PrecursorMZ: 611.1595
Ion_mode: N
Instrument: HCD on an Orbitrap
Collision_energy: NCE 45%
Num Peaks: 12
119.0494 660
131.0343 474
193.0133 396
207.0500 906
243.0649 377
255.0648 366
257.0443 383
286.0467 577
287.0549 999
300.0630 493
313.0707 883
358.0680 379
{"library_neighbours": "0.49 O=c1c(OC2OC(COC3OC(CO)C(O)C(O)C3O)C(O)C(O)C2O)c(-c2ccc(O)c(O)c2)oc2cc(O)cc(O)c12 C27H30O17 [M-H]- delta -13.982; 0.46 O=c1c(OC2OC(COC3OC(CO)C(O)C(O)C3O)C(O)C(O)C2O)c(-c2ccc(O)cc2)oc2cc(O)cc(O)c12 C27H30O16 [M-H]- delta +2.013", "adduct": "[M-H]-", "neutral_mass": "612.1690", "formula": "C27H32O16", "np_class": "Shikimates and Phenylpropanoids / Flavonoids / Chalcones", "groups": "ketone; phenol; alcohol; benzene ring", "name": "Hydroxysafflor Yellow A", "smiles": "O=C1C(=C(O)C=Cc2ccc(O)cc2)C(O)=C(C2OC(CO)C(O)C(O)C2O)C(=O)C1(O)C1OC(CO)C(O)C(O)C1O", "reported_from": "Carthamus tinctorius"}
